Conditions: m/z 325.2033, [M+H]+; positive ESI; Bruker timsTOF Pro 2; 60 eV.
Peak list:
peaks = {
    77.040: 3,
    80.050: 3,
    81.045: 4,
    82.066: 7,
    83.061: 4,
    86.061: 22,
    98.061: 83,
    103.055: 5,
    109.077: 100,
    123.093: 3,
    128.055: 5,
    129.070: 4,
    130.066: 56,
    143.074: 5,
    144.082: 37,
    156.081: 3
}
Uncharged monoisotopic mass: 324.1950. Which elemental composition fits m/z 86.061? C4H8NO+. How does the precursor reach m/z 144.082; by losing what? C9H15N3O. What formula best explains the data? C19H24N4O. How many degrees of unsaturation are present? 10. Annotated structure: Cn1nccc1CCN1CCOCC1Cc1c[nH]c2ccccc12. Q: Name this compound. 3-({4-[2-(1-methyl-1H-pyrazol-5-yl)ethyl]morpholin-3-yl}methyl)-1H-indole.
